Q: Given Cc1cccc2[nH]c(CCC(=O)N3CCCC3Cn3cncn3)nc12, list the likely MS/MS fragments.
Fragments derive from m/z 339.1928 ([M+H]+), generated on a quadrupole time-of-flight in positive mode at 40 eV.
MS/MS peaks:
# intense
138.0919 [C8H12NO+]	145.0764 [C9H9N2+]	187.0874 [C11H11N2O+]
# moderate
84.0808 [C5H10N+]	159.0922 [C10H11N2+]	270.1606 [C16H20N3O+]
# faint
153.1140 [C7H13N4+]
